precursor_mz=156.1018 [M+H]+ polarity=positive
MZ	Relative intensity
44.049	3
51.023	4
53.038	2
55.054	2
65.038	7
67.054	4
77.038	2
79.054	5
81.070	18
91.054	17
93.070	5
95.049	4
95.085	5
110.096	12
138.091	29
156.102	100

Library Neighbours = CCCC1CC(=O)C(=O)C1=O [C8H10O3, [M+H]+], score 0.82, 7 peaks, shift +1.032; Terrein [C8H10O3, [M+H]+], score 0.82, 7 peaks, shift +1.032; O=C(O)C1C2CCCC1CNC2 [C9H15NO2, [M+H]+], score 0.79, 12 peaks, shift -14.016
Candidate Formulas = C8H13NO2 (-0.7 ppm)
Formula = C8H13NO2
Fragments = 138.091 C8H12NO+; 110.096 C7H12N+; 95.085 C7H11+; 93.070 C7H9+; 91.054 C7H7+; 81.070 C6H9+; 79.054 C6H7+; 65.038 C5H5+
Neutral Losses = H2O (water) to 138.091; CH2O2 (formic acid (or H2O + CO)) to 110.096
Groups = carboxylic acid, secondary amine, piperidine
Smiles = O=C(O)C1C2CCC1CNC2
Name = 3-AZABICYCLO[3.2.1]OCTANE-8-CARBOXYLIC ACID
Instrument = Orbitrap ID-X, MSn scans merged into one pseudo-MS2
Collision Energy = stepped or merged NCE 20/40/45/60
